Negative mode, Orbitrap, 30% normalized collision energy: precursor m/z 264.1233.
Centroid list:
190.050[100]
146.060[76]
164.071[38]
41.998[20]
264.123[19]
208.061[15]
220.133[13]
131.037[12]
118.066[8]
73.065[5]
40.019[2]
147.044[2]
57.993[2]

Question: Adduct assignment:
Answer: [M-H]-
Question: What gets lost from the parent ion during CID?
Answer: CO2 (carbon dioxide) to 220.133, C4H8 (butene) to 208.061, C5H8O2 (C5H8O2 (Boc group as isobutene + CO2)) to 164.071
Question: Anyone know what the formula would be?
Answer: C14H19NO4
Question: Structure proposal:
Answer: O=C(O)c1cccc(C(C)NC(=O)OC(C)(C)C)c1
Question: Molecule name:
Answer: (S)-3-(1-TERT-BUTOXYCARBONYLAMINO-ETHYL)-BENZOIC ACID
